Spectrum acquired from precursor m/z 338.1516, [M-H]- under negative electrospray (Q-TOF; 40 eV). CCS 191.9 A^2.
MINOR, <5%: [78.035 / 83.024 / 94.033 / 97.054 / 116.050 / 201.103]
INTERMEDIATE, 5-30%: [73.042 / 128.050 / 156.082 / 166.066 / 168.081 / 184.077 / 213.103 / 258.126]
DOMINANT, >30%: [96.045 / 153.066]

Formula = C19H21N3O3
Smiles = O=C(CCCc1c[nH]c2ccccc12)NCC(=O)NCc1ccco1
